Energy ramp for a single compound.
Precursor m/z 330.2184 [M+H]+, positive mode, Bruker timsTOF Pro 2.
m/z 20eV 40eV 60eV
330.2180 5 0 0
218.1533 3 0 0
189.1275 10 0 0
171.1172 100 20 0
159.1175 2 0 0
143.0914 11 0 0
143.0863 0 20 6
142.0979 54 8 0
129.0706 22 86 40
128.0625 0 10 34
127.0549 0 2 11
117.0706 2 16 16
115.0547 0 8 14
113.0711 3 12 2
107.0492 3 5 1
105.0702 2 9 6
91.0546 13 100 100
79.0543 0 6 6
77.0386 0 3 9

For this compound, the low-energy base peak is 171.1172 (C13H15+) and the high-energy base peak is 91.0546 (C7H7+).
Q: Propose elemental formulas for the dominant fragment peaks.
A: 189.1275 C13H17O+; 171.1172 C13H15+; 143.0863 C11H11+; 142.0979 C6H12N3O+; 129.0706 C10H9+; 128.0625 C10H8+; 127.0549 C10H7+; 117.0706 C9H9+
Q: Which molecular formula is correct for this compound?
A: C19H27N3O2
Q: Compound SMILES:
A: C1CCCC1(CO)C(NCc1nc(C(C)C)no1)c1ccccc1
